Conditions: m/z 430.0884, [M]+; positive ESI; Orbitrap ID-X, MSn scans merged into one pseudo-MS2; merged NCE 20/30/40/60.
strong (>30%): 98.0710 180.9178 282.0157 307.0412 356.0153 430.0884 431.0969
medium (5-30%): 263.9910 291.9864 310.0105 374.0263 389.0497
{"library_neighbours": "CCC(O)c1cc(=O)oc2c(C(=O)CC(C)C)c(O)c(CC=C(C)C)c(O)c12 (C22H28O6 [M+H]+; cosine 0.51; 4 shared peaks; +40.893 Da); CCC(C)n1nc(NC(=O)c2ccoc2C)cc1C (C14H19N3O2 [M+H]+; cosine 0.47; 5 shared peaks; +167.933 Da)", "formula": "C17H23ClN4O3S2", "precursor_ion": "C17H23ClN4O3S2+", "fragments": "291.9864 C10H11ClNO3S2+; 180.9178 C4H2ClO2S2+; 98.0710 C4H8N3+", "smiles": "Cc1cc(NC(=O)C2CCN(S(=O)(=O)c3ccc(Cl)s3)CC2)n(C(C)C)n1"}
